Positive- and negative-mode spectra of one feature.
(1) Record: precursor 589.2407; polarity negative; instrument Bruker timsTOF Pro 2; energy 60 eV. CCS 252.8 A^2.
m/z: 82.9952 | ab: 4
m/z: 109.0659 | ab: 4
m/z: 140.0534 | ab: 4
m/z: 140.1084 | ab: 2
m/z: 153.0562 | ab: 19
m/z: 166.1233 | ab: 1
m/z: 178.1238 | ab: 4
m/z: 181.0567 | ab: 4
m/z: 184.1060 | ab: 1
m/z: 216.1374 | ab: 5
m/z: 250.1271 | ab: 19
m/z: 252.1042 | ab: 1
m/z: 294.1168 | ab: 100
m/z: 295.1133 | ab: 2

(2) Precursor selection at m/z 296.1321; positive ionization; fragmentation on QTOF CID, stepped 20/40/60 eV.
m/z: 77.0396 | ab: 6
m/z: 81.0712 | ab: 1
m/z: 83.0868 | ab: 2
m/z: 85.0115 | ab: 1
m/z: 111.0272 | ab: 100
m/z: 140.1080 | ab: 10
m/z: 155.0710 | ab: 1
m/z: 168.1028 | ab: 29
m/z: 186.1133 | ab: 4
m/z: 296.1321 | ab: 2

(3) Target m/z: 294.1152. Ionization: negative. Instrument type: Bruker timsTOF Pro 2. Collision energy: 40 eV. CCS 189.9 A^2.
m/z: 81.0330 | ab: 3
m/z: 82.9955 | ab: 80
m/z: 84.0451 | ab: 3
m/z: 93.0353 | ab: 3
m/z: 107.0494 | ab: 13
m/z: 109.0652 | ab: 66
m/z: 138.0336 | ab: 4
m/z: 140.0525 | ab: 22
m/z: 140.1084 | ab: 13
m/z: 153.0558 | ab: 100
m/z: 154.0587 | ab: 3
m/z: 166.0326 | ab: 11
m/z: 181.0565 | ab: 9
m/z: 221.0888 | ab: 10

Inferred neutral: 295.1240 from 589.2407 as [2M-H]-; 295.1248 from 296.1321 as [M+H]+; 295.1225 from 294.1152 as [M-H]-
- What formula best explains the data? C15H21NO3S
- Note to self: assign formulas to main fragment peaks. from the [2M-H]- precursor, 294.1168 C15H20NO3S-; 250.1271 C14H20NOS-; 178.1238 C11H16NO-; 153.0562 C8H9O3-; 140.0534 C7H10NS-
- What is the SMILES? c1csc(C(C)N(C)C(=O)C2CCCC(C(=O)O)C2)c1
- Name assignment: 3-{methyl[1-(thiophen-2-yl)ethyl]carbamoyl}cyclohexane-1-carboxylic acid
